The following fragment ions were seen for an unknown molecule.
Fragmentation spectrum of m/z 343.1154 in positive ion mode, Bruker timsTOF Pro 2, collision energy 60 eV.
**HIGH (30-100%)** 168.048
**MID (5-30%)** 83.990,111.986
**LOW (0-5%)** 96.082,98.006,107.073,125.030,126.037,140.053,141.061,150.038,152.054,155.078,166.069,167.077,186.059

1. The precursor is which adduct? [M+H]+
2. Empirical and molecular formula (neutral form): C15H22N2O3S2
3. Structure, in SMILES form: C=CCN(C(=O)c1csc(C(C)(C)C)n1)C1CCS(=O)(=O)C1
